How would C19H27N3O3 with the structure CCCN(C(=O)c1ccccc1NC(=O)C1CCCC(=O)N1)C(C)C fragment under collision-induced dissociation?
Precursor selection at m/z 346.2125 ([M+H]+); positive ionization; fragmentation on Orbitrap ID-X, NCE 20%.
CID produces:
strong (>30%): 245.0922 102.1273 98.0596
weak (<5%): 221.1649 60.0805
